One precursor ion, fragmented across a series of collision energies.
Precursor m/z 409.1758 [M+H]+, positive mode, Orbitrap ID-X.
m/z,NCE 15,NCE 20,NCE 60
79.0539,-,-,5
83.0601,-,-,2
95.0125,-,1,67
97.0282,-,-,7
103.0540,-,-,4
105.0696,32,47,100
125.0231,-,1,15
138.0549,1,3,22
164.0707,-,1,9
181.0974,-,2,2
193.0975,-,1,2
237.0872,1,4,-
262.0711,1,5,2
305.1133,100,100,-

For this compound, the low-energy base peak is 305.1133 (C15H17N2O5+) and the high-energy base peak is 105.0696 (C8H9+).
1. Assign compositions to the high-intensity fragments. 305.1133 C15H17N2O5+, 138.0549 C7H8NO2+, 125.0231 C6H5O3+, 105.0696 C8H9+, 95.0125 C5H3O2+
2. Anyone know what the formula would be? C23H24N2O5
3. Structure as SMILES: CC(Oc1coc(CN2CCN(C(=O)c3ccco3)CC2)cc1=O)c1ccccc1
